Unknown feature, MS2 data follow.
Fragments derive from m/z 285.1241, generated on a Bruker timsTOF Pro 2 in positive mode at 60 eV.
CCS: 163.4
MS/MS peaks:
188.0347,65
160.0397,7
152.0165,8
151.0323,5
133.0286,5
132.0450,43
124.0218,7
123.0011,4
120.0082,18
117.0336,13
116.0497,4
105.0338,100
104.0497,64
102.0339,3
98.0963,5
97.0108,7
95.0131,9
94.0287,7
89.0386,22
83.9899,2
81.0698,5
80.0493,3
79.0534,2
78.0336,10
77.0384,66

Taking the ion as [M+H]+, the neutral mass is 285.1241 - 1.0073 = 284.1168 Da.
Mass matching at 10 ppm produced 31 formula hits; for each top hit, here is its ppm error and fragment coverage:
C9H16N8OS +0.2 ppm, 93%
C16H16N2O3 +2.6 ppm, 93%
C11H17ClN6O +5.6 ppm, 93%
Equal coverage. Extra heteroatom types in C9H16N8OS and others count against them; C16H16N2O3 stands (+2.6 ppm, RDBE 10).
Consistent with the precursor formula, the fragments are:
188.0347 C10H6NO3+, loss of C6H11N
132.0450 C8H6NO+, loss of C8H11NO2
105.0338 C7H5O+, loss of C9H12N2O2
104.0497 C7H6N+, loss of C9H11NO3
77.0384 C6H5+, loss of C10H12N2O3
Here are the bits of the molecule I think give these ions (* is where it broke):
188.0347 *C(=O)c1ccc(-c2ccco2)[nH]c1=O
Taken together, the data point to C1CC2CC1CN2C(=O)c1ccc(-c2ccco2)[nH]c1=O (C16H16N2O3).
Chiral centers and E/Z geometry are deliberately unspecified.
